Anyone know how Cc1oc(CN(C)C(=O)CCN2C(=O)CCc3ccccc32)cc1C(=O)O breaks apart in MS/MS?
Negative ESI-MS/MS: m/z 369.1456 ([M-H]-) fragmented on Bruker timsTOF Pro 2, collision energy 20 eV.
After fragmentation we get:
- TALL (above 30% of base peak): 146.0610 [C9H8NO-] 178.0868 [C10H12NO2-] 369.1457 [C20H21N2O5-]
- MEDIUM (5-30%): 112.0398 [C5H6NO2-] 325.1566 [C19H21N2O3-]
- SHORT (below 5%): 93.0347 [C6H5O-] 231.1125 [C13H15N2O2-]
